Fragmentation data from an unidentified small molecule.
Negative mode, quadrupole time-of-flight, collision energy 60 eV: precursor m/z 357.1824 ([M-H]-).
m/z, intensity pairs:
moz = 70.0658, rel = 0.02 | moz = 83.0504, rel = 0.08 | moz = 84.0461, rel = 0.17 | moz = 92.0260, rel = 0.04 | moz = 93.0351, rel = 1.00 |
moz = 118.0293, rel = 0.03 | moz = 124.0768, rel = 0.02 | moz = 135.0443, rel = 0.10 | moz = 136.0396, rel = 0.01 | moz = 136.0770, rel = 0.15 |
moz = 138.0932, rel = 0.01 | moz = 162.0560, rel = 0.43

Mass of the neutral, [M-H]- basis: 357.1824 + 1.0073 = 358.1897 Da
Entry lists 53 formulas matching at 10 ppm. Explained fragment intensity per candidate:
C13H26N8O2S -0.7 ppm, 100%
C20H26N2O4 +1.2 ppm, 100%
C17H27FN2O5 -2.0 ppm, 100%
C15H27ClN6O2 +3.6 ppm, 100%
Tied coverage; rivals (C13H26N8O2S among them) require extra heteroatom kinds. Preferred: C20H26N2O4, +1.2 ppm, RDBE 9.
So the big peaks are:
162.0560 C9H8NO2-, loss of C11H17NO2
136.0770 C8H10NO-, loss of C12H15NO3
135.0443 C8H7O2-, loss of C12H18N2O2
93.0351 C6H5O-, loss of C14H20N2O3
92.0260 C6H4O-, loss of C14H21N2O3
84.0461 C4H6NO-, loss of C16H19NO3
83.0504 C5H7O-, loss of C15H18N2O3
Annotated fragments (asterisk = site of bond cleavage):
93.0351 *c1ccccc1O
92.0260 *c1ccccc1O
84.0461 *N(*)C(=O)C1CC1
83.0504 *C1(*)CCOCC1
Output: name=2-{7-cyclopropanecarbonyl-3-oxa-7,10-diazaspiro[5.6]dodecane-10-carbonyl}phenol; formula=C20H26N2O4; smiles=O=C(c1ccccc1O)N1CCN(C(=O)C2CC2)C2(CCOCC2)CC1
Other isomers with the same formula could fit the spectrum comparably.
